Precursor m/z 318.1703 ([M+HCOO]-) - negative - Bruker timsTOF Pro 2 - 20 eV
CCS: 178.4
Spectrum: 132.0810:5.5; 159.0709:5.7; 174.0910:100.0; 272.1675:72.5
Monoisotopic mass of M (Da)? 273.1729. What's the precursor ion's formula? C18H24NO4-. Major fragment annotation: 272.1675 C17H22NO2-; 174.0910 C11H12NO-; 159.0709 C10H9NO-. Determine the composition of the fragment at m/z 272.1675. C17H22NO2-. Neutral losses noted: CH2O2 (formic acid from the adduct) to 272.1675. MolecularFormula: C17H23NO2. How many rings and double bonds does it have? 7. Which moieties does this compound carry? amide, alcohol, benzene ring. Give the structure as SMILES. O=C(CC1(O)CCCCC1)NC1(c2ccccc2)CC1.
